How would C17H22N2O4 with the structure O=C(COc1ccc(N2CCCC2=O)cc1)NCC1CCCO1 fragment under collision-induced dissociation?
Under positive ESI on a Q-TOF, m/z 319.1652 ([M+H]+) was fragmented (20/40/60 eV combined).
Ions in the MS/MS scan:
(319.166, 100) [C17H23N2O4+]
(301.155, 20) [C17H21N2O3+]
(235.108, 39) [C12H15N2O3+]
(218.082, 11) [C12H12NO3+]
(190.087, 41) [C11H12NO2+]
(178.086, 15) [C10H12NO2+]
(177.078, 21) [C10H11NO2+]
(176.071, 19) [C10H10NO2+]
(162.092, 21) [C10H12NO+]
(160.076, 16) [C10H10NO+]
(122.060, 38) [C7H8NO+]
(85.065, 13) [C5H9O+]
Collision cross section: 172.3
